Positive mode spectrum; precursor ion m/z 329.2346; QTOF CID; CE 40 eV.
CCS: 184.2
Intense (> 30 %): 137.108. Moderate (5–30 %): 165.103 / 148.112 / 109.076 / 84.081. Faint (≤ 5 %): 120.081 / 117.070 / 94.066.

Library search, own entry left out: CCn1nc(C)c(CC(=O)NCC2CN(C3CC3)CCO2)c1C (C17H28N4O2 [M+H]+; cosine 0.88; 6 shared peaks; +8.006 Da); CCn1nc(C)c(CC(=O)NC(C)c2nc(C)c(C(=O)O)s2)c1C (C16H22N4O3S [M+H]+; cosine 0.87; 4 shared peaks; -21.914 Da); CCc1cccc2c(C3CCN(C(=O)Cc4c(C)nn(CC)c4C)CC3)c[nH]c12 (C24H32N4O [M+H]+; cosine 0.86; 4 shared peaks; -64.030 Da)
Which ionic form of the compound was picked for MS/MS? [M+H]+
Neutral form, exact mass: 328.2263
State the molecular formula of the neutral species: C19H28N4O
Hallmark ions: 84.081 = tetrahydropyridinium (piperidine type)
Resolved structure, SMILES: CCn1nc(C)c(CC(=O)N2CCCCC2c2cccn2C)c1C
